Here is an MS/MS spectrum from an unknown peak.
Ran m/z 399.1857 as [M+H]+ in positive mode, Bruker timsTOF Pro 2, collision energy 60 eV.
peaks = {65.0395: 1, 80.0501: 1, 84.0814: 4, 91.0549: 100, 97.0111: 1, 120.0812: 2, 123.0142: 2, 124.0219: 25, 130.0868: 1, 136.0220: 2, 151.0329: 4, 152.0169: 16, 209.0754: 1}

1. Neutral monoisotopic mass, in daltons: 398.1776
2. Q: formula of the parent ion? C21H27N4O2S+
3. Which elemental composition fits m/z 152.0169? C7H6NOS+
4. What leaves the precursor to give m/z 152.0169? C14H21N3O
5. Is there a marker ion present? 91.0549 = benzyl/tropylium
6. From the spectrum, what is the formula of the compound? C21H26N4O2S
7. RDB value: 11
8. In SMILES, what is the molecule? C1(=O)NCCCN(C(=O)C2CN(Cc3ccccc3)CC2c2nccs2)C1C
